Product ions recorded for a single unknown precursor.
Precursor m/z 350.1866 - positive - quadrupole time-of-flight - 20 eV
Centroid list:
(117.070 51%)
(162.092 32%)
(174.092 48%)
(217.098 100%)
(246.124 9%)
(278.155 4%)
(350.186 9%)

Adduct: [M+H]+
Formula: C21H23N3O2
Smiles: O=C1CCCN1c1ccc(CNC(=O)N2CCC2c2ccccc2)cc1
